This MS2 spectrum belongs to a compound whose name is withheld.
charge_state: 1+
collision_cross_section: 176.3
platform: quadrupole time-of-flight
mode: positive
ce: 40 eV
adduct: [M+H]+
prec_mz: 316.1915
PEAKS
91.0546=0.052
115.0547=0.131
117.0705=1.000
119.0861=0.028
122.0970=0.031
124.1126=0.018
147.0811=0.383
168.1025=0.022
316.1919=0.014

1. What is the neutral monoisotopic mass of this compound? 315.1834
2. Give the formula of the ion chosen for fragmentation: C19H26NO3+
3. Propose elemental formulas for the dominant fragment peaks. 147.0811 C10H11O+, 122.0970 C8H12N+, 117.0705 C9H9+, 115.0547 C9H7+, 91.0546 C7H7+
4. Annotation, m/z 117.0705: C9H9+
5. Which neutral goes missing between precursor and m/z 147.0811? C9H15NO2
6. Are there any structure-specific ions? 91.0546 = benzyl/tropylium
7. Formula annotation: C19H25NO3
8. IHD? 8
9. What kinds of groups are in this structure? carboxylic acid; tertiary amine; benzene ring; pyrrolidine
10. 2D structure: O=C(O)C12CCCCC1CN(Cc1cccc3c1CCOC3)C2
